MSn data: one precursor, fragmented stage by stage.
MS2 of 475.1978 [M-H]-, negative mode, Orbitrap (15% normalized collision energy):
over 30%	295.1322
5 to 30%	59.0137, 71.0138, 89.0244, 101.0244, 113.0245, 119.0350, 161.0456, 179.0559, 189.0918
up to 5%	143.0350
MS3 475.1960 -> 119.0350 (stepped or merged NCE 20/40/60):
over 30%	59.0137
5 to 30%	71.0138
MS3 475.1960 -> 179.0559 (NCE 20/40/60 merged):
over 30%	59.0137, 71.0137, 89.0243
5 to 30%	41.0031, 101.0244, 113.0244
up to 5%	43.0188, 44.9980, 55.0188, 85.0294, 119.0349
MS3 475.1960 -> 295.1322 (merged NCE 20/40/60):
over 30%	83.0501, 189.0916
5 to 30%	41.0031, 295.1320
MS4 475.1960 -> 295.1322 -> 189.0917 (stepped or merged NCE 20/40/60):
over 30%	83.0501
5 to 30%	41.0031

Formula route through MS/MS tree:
C25H31O9- -(C21H24O5)-> C4H7O4-
C25H31O9- -(C19H20O3)-> C6H11O6-
C25H31O9- -(C6H12O6)-> C19H19O3- -(C7H6O)-> C12H13O2-
Anyone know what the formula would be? C25H32O9. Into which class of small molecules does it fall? Linear diarylheptanoids. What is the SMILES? C1(O)C(O)C(CO)OC(OC(CCc2ccc(O)cc2)CC(=O)CCc2ccc(O)cc2)C1O. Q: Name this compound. 1,7-bis(4-hydroxyphenyl)-5-[(2R,3R,4S,5S,6R)-3,4,5-trihydroxy-6-(hydroxymethyl)oxan-2-yl]oxyheptan-3-one.
